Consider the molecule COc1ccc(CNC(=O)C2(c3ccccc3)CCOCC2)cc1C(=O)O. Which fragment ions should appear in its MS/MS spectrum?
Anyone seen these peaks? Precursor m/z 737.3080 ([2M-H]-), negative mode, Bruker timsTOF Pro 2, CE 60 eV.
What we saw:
strong (>30%): 119.050 294.150
medium (5-30%): 161.098 204.103 251.146 324.159
Collision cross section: 260.2
